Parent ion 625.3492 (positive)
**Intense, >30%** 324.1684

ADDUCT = [2M+Na]+
NEUTRAL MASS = 301.1790
FORMULA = C17H23N3O2
PRECURSOR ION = C34H46N6NaO4+
FRAGMENTS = 324.1684 C17H23N3NaO2+
INSTRUMENT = Bruker timsTOF Pro 2
COLLISION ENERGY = 20/40/60 eV combined
CCS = 242.5
